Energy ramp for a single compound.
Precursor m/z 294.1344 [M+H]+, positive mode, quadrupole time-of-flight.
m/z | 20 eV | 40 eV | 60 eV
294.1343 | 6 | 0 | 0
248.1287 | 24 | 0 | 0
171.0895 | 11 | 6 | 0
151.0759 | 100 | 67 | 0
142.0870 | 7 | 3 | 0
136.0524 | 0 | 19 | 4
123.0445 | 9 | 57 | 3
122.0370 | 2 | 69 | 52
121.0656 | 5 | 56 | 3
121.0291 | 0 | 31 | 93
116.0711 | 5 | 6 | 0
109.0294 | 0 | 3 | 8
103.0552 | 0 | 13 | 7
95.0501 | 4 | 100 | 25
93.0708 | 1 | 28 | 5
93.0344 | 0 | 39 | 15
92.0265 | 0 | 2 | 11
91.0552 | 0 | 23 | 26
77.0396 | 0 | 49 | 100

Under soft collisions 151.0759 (C9H11O2+) leads; under hard collisions 77.0396 (C6H5+) leads.
Q: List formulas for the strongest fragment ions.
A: 248.1287 C14H18NO3+, 171.0895 C8H13NO3+, 151.0759 C9H11O2+, 136.0524 C8H8O2+, 123.0445 C7H7O2+, 122.0370 C7H6O2+, 121.0656 C8H9O+, 121.0291 C7H5O2+
Q: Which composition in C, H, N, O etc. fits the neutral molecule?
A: C15H19NO5
Q: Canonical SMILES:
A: COc1ccccc1OC(C)C(=O)NC(C(=O)O)C1CC1
